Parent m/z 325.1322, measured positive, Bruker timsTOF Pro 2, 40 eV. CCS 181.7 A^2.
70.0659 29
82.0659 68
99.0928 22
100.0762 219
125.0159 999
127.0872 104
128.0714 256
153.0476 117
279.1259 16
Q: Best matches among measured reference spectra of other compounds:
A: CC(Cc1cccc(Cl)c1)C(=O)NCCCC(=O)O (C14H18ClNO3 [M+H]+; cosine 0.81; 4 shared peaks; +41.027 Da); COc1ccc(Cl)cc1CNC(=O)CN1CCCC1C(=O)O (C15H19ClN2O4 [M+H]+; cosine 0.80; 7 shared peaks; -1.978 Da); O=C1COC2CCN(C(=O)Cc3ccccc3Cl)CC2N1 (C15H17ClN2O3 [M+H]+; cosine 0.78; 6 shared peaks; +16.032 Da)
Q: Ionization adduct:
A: [M+H]+
Q: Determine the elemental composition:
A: C16H21ClN2O3
Q: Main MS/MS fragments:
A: 128.0714 C6H10NO2+; 125.0159 C7H6Cl+; 100.0762 C5H10NO+
Q: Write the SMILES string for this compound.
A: CCC(NC(=O)CN1CCCC1C(=O)O)c1ccc(Cl)cc1
